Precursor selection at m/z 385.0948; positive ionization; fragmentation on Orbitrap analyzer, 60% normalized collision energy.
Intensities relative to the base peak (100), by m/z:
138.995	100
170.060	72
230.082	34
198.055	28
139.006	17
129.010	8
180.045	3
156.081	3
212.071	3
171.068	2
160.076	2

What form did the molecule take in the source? [M+H]+. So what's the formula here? C20H17ClN2O4. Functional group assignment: ester; amide; methoxy; benzene ring; pyridine; aryl chloride. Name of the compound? Rebamipide methyl ester. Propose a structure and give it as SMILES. COC(=O)C(Cc1cc(=O)[nH]c2ccccc12)NC(=O)c1ccc(Cl)cc1.
